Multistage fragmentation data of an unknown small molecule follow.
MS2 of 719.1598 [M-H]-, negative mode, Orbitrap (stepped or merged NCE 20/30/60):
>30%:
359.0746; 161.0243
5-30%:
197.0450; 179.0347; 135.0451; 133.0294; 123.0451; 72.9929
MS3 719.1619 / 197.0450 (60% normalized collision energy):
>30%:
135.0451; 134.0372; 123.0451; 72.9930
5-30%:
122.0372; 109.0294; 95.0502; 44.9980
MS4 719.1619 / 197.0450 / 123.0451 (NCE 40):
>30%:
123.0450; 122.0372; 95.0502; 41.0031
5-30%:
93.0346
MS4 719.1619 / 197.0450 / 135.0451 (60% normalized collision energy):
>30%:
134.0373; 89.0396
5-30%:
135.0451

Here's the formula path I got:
C36H31O16-, minus C27H22O11 gives C9H9O5-, minus C2H2O3 gives C7H7O2-
C36H31O16-, minus C27H22O11 gives C9H9O5-, minus CH2O3 gives C8H7O2-
{"formula": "C36H32O16", "np_class": "Shikimates and Phenylpropanoids / Lignans", "name": "Sagerinic acid", "smiles": "O=C(O)C(Cc1ccc(O)c(O)c1)OC(=O)C1C(C(=O)OC(Cc2ccc(O)c(O)c2)C(=O)O)C(c2ccc(O)c(O)c2)C1c1ccc(O)c(O)c1"}
